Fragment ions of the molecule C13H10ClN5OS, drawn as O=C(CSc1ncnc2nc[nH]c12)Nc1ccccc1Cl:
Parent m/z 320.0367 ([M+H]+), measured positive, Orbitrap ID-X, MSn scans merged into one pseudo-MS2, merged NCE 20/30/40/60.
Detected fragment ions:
m/z=165.023, I=100 "C6H5N4S+"
m/z=193.018, I=65 "C7H5N4OS+"
m/z=119.035, I=54 "C5H3N4+"
m/z=92.024, I=17
m/z=111.001, I=12
m/z=134.059, I=12
m/z=167.039, I=11 "C6H7N4S+"
m/z=65.013, I=10
m/z=138.012, I=9
m/z=67.029, I=8
m/z=121.051, I=7 "C5H5N4+"
m/z=125.004, I=6
m/z=320.037, I=6 "C13H11ClN5OS+"
m/z=137.046, I=5
m/z=83.990, I=4
m/z=94.040, I=4
m/z=56.979, I=4 "C2HS+"
m/z=107.048, I=4
